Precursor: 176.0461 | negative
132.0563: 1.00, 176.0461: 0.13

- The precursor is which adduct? [M-H]-
- State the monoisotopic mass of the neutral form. 177.0538
- Formula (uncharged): C8H7N3O2
- Annotated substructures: carboxylic acid; imidazole; pyrimidine
- SMILES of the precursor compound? Cc1nc2ncccn2c1C(=O)O
- Which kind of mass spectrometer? Orbitrap ID-X
- Which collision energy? NCE 15%
